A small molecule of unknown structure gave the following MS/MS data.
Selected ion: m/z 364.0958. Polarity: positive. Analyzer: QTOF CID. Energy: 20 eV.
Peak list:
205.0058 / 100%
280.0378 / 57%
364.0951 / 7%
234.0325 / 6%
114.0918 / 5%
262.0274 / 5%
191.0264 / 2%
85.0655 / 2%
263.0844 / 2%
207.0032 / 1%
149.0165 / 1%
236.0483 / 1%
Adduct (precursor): [M+H]+. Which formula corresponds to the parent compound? C18H18ClNO5. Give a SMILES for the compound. O=C(O)CN(C(=O)c1ccc(-c2ccccc2Cl)o1)C1CCOCC1.
